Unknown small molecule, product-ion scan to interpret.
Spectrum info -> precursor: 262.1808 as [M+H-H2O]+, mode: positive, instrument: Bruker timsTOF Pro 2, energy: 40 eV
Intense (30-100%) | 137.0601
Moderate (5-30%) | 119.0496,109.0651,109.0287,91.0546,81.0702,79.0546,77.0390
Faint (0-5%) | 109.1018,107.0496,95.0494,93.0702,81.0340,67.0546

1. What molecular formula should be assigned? C16H25NO3
2. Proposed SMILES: CC(C)c1ccoc1C(=O)NCC1(O)CCCC1(C)C
